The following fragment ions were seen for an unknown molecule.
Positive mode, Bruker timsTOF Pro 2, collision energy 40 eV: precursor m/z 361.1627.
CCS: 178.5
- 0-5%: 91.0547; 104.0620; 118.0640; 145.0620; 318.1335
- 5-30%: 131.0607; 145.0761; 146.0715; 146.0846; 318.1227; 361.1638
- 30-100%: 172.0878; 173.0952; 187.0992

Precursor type [M+H]+; M(neutral) = 361.1627 - 1.0073 = 360.1554 Da.
Accurate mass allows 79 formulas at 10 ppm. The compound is C19H19F3N4 (-2.1 ppm, 11 rings plus double bonds).
The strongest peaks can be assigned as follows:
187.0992 C10H11N4+, loss of C9H9F3
173.0952 C10H11N3+, loss of C9H9F3N
172.0878 C10H10N3+, loss of C9H10F3N
146.0715 C8H8N3+, loss of C11H12F3N
145.0620 C8H7N3+, loss of C11H13F3N
118.0640 C8H8N+, loss of C11H12F3N3
91.0547 C7H7+, loss of C12H13F3N4; benzyl/tropylium
Fragments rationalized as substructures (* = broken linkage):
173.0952 *C(C)c1ccc(-n2cncn2)cc1
172.0878 *C(C)c1ccc(-n2cncn2)cc1
146.0715 *c1ccc(-n2cncn2)cc1
145.0620 *c1ccc(-n2cncn2)cc1
Assigned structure c1cc(C(C)N(C)Cc2cccc(C(F)(F)F)c2)ccc1-n1cncn1; molecular formula C19H19F3N4.
